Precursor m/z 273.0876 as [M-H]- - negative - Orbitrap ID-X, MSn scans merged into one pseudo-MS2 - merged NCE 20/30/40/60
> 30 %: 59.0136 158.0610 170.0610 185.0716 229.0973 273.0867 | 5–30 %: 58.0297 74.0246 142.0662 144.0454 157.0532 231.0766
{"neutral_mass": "274.0954", "candidate_formulas": "C10H18F3O3P (+1.1 ppm), C14H14N2O4 (-1.8 ppm), C7H20ClN4O3P (-4.7 ppm); 12 CHNOPSFCl formulas within 5 ppm", "formula": "C14H14N2O4", "precursor_ion": "C14H13N2O4-", "diagnostic_ions": "74.0246 = glycinate, 59.0136 = acetate or sugar cross-ring ion", "class": "Organic acids and derivatives > Carboxylic acids and derivatives > Amino acids, peptides, and analogues", "smiles": "CC(=O)NC(Cc1c[nH]c2ccccc(=O)c12)C(=O)O"}
